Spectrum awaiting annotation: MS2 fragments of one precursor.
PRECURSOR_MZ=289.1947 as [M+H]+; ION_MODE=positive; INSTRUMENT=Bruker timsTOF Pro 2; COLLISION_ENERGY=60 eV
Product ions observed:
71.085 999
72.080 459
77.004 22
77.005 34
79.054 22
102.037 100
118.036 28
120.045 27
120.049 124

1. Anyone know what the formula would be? C14H28N2O2S
2. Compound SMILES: CCC(C)(C)C(=O)NCC(C)(C)N1CCS(=O)CC1
3. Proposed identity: 2,2-dimethyl-N-[2-methyl-2-(1-oxo-1lambda4-thiomorpholin-4-yl)propyl]butanamide
